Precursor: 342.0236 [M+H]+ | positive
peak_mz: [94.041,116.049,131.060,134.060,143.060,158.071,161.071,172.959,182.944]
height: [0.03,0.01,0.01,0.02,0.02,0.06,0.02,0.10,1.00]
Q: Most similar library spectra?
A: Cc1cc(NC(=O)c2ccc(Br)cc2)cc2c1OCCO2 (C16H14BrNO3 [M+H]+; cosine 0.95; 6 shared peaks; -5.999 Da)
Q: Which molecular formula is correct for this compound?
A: C16H12BrN3O
Q: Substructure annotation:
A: amide, benzene ring, pyrazole, aryl bromide
Q: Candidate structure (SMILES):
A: O=C(Nc1ccc(-c2ccn[nH]2)cc1)c1ccc(Br)cc1
Q: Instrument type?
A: Orbitrap ID-X
Q: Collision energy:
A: NCE 60
